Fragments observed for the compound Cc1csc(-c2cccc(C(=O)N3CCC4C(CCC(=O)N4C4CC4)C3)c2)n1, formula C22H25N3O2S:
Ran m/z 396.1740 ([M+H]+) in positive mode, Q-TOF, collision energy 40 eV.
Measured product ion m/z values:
110.0608	29
152.1079	130
174.0379	258
202.0329	999
CCS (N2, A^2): 185.0
